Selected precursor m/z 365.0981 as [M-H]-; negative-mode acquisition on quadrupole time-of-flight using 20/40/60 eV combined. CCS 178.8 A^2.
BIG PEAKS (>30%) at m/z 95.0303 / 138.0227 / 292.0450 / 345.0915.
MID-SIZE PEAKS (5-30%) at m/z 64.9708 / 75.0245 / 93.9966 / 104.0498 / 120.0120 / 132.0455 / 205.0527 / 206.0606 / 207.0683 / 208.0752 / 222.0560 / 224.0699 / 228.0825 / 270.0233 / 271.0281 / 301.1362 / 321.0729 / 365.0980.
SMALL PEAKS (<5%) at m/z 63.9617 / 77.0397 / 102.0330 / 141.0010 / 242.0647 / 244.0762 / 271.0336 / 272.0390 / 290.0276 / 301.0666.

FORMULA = C17H19FN2O4S
FRAGMENTS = 345.0915 C17H17N2O4S-, 321.0729 C15H14FN2O3S-, 292.0450 C14H11FNO3S-, 228.0825 C14H11FNO-, 206.0606 C14H8NO-, 138.0227 C3H8NO3S-, 95.0303 C6H4F-, 64.9708 HO2S-
SMILES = C(=O)(NCc1ccccc1S(=O)(=O)N(C)CCO)c1ccccc1F
